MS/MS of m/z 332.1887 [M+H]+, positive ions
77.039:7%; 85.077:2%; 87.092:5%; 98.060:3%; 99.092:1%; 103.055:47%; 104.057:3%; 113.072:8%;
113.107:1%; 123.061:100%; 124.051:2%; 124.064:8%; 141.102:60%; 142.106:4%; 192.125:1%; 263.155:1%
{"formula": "C17H22FN5O", "smiles": "CC(c1ccccc1F)N1CCN(C(=O)CCn2cncn2)CC1", "instrument": "Bruker timsTOF Pro 2", "collision_energy": "40 eV", "ccs": "173.6"}
